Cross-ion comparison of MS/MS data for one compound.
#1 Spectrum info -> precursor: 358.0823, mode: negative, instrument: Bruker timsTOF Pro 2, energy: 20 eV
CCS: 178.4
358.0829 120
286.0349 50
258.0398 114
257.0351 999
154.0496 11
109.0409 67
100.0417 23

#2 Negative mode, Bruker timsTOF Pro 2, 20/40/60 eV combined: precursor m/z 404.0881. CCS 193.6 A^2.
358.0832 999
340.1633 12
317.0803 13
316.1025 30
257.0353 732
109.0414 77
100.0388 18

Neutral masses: 359.0896 from 358.0823 as [M-H]-, 359.0899 from 404.0881 as [M+HCOO]-.
1. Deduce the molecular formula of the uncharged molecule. C15H13F4N3O3
2. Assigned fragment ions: from the [M-H]- precursor, 257.0351 C11H5F4N2O-, 109.0409 C5H5N2O-
3. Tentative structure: CC(=O)N1CC(O)CC1c1nc(-c2cc(F)ccc2C(F)(F)F)no1
